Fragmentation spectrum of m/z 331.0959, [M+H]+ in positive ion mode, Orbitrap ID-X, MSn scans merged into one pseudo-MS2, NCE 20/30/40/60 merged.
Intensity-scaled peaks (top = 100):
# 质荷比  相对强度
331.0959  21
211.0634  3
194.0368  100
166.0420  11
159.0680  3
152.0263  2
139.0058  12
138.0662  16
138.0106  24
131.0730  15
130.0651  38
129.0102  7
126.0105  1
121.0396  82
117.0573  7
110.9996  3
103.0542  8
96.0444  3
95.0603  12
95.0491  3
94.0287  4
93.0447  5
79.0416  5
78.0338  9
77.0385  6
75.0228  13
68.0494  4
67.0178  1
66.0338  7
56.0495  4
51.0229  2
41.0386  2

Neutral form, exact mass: 330.0884
Formula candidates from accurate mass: C16H15ClN4O2 (+0.8 ppm), C15H15N4O3P (+1.4 ppm), C11H20FO8P (+1.9 ppm), C13H16ClFN4O3 (-2.6 ppm); 42 CHNOPSFCl formulas within 5 ppm
Candidate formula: C16H15ClN4O2
Which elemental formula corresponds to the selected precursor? C16H16ClN4O2+
SMILES: C1(NC(=O)Nc2cccnc2)CC(=O)N(c2ccc(Cl)cc2)C1
